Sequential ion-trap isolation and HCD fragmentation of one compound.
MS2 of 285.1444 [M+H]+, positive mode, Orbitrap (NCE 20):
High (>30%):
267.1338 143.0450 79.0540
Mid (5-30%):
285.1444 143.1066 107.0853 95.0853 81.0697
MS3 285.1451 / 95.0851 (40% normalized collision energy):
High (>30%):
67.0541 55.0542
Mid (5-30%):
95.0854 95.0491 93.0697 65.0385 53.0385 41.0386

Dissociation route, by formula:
C13H21N2O5+, minus C6H10N2O5 gives C7H11+
1. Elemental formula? C13H20N2O5
2. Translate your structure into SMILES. COc1cc(C(=O)NC(CCO)C2CCOCC2)on1
